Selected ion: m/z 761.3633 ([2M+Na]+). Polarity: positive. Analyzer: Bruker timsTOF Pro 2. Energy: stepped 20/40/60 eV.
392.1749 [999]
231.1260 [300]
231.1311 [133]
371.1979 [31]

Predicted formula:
C21H24FN3O2
